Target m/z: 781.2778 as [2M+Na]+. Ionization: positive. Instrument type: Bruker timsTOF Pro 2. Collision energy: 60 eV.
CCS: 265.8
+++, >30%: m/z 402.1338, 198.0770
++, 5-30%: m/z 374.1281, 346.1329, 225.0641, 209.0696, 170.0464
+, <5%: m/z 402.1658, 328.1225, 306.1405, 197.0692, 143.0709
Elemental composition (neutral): C20H18FN5O2
Give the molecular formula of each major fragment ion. 402.1338 C20H18FN5NaO2+, 198.0770 C10H8N5+, 170.0464 C8H4N5+
Which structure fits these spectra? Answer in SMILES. c1(N2CCCC2=O)ccccc1NC(=O)c1cn(Cc2cccc(F)c2)nn1
Library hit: 1-[(3-fluorophenyl)methyl]-N-[2-(2-oxopyrrolidin-1-yl)phenyl]-1H-1,2,3-triazole-4-carboxamide
